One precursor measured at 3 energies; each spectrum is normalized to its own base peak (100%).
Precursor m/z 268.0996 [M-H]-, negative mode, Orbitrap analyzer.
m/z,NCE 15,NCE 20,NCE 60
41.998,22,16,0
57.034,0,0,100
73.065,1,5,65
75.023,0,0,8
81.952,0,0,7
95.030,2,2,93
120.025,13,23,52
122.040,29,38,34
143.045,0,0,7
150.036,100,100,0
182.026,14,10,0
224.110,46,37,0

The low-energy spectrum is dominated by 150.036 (C8H5FNO-), the high-energy spectrum by 57.034 (C3H5O-).
Q: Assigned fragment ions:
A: 224.110 C12H15FNO2-, 182.026 C8H5FNO3-, 150.036 C8H5FNO-, 122.040 C7H5FN-, 120.025 C7H3FN-, 95.030 C6H4F-, 73.065 C4H9O-, 57.034 C3H5O-
Q: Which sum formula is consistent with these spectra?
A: C13H16FNO4
Q: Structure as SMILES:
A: CC(C)(C)OC(=O)NC(C(=O)O)c1cccc(F)c1
Q: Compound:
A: boc-(r)-2-amino-2-(3-fluorophenyl)acetic acid
